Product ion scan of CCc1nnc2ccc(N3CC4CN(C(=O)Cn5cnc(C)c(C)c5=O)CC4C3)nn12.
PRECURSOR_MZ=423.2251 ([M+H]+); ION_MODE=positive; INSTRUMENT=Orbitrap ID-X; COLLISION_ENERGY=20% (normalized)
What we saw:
| m/z | rel. int. | ion |
|---|---|---|
| 47.0236 | 22 |  |
| 165.0658 | 50 | C8H9N2O2+ |
| 259.1664 | 98 | C13H19N6+ |
| 423.2251 | 999 | C21H27N8O2+ |
